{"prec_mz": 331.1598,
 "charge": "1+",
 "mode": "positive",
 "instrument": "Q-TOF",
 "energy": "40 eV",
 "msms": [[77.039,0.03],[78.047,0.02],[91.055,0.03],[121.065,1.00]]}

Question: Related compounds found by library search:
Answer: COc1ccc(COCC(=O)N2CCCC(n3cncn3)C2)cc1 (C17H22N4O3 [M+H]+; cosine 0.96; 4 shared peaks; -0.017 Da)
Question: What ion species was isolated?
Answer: [M+H]+
Question: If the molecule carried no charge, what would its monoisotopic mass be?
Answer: 330.1514
Question: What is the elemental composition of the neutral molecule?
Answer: C17H22N4OS
Question: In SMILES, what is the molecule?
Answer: O(C)c1ccc(CN2CCN(c3nnc(C4CC4)s3)CC2)cc1
